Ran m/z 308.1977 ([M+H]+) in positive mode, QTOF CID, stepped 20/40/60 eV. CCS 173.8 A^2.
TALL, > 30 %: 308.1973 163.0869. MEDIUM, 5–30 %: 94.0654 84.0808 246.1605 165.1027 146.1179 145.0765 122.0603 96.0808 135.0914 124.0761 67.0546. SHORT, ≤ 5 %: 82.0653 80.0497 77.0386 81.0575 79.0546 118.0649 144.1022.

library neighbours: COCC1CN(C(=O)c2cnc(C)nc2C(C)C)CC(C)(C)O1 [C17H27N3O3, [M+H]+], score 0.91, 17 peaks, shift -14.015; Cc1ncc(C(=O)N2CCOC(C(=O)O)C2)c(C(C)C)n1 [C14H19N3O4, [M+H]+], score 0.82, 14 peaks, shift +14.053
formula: C16H25N3O3
diagnostic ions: 84.0808 = tetrahydropyridinium (piperidine type)
smiles: Cc1ncc(C(=O)N2CCCC(OCCO)C2)c(C(C)C)n1
